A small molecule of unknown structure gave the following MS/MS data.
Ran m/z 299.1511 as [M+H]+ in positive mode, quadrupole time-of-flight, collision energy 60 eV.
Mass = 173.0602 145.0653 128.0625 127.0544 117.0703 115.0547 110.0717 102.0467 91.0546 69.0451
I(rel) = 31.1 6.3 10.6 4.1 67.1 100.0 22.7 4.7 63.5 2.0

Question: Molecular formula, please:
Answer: C16H18N4O2
Question: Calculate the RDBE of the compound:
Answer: 10
Question: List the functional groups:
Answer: amide; benzene ring; furan
Question: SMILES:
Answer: Cc1nc(CCNC(=O)c2oc3c(C)cccc3c2C)n[nH]1
Question: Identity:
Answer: 3,7-dimethyl-N-[2-(5-methyl-1H-1,2,4-triazol-3-yl)ethyl]-1-benzofuran-2-carboxamide
